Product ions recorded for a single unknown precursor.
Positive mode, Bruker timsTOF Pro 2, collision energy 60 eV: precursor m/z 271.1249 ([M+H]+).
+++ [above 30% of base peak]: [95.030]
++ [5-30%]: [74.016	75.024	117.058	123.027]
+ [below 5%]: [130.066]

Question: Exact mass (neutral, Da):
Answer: 270.1168
Question: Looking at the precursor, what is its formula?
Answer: C16H16FN2O+
Question: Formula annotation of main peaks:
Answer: 117.058 C8H7N+, 95.030 C6H4F+
Question: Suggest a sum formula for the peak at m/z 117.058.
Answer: C8H7N+
Question: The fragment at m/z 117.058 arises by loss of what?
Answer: C8H9FNO
Question: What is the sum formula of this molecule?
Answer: C16H15FN2O
Question: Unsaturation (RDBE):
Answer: 10
Question: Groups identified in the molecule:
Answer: amide; benzene ring; pyridine; pyrrolidine; aryl fluoride
Question: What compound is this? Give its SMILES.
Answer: O=C(c1ccc(F)cc1)N1CCCC1c1ccccn1
